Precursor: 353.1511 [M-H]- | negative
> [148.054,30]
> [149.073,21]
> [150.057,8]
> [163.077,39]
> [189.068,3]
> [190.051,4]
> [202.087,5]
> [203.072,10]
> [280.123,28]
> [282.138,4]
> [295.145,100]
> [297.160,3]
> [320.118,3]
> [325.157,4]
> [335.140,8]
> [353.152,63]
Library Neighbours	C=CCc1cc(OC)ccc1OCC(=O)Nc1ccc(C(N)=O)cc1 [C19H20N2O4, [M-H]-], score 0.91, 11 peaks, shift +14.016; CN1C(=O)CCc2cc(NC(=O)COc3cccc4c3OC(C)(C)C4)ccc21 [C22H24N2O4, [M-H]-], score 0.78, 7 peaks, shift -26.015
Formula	C20H22N2O4
Fragments	295.145 C18H19N2O2-; 280.123 C17H16N2O2-; 163.077 C10H11O2-; 149.073 C8H9N2O-; 148.054 C9H8O2-
Smiles	N(C)C(=O)c1cccc(NC(=O)COc2ccc(OC)cc2CC=C)c1
Name	3-{2-[4-methoxy-2-(prop-2-en-1-yl)phenoxy]acetamido}-N-methylbenzamide
Instrument	Bruker timsTOF Pro 2
Collision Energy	20 eV
Ccs	194.7
